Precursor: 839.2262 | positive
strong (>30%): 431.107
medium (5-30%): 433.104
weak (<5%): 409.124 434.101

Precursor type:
[2M+Na]+
Molecular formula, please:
C19H24N2O4S2
Instrument:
Bruker timsTOF Pro 2
Collision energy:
60 eV
Collision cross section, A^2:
285.4
